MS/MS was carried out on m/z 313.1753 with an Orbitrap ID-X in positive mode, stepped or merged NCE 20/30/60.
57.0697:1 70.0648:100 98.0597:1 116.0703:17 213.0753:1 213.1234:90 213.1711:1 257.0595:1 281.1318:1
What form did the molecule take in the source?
[M+H]+
Formula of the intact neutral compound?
C15H24N2O5
Characteristic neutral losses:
C5H8O2 (a Boc group, as isobutene + CO2) to 213.1234
Enter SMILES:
CC(C)(C)OC(=O)N1CCCC1C(=O)N1CCCC1C(=O)O
Name:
Boc-Pro-Pro-OH
